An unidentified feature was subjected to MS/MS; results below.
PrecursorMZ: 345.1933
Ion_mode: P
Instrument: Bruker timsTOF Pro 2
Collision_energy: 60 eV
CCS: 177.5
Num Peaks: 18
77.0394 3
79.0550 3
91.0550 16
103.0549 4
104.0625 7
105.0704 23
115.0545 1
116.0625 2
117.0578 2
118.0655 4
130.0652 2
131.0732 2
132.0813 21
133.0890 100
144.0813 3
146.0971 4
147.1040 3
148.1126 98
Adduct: [M+H]+
Neutral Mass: 344.1848
Precursor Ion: C18H25N4O3+
Fragments: 148.1126 C10H14N+, 133.0890 C9H11N+, 132.0813 C9H10N+, 118.0655 C8H8N+, 105.0704 C8H9+, 104.0625 C8H8+, 103.0549 C8H7+, 91.0550 C7H7+
Diagnostic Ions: 91.0550 = benzyl/tropylium
Formula: C18H24N4O3
Rdbe: 9
Groups: amide; tertiary amine; benzene ring; morpholine
Smiles: Cc1nnc(C2CN(C(=O)C(Cc3ccccc3)N(C)C)CCO2)o1
